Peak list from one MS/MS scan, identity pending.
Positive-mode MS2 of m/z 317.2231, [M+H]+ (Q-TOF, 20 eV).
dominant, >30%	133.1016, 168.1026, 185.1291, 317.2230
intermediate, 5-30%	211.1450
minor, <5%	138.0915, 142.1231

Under [M+H]+, neutral M equals 317.2231 - 1.0073 = 316.2158 Da.
Note: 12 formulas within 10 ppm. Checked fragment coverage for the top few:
C12H28N8S +0.2 ppm, 98%
C16H29FN2O3 -1.3 ppm, 71%
C19H28N2O2 +2.4 ppm, 100%
C9H26F2N8O2 +3.6 ppm, 38%
C16H32N2O2S -8.3 ppm, 71%
Result: C19H28N2O2 explains the most MS/MS signal at +2.4 ppm, RDBE 7.
Explaining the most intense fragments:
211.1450 C11H19N2O2+, loss of C8H10
185.1291 C9H17N2O2+, loss of C10H12
168.1026 C9H14NO2+, loss of C10H15N
133.1016 C10H13+, loss of C9H16N2O2
Putative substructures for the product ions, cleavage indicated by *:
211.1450 *C(C)NC(=O)N1CCC2(CCOCC2)C1
185.1291 *NC(=O)N1CCC2(CCOCC2)C1
168.1026 *C(=O)N1CCC2(CCOCC2)C1
133.1016 *C(C)c1cc(C)ccc1C
Identified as Cc1ccc(C)c(C(C)NC(=O)N2CCC3(CCOCC3)C2)c1 (molecular formula C19H28N2O2).
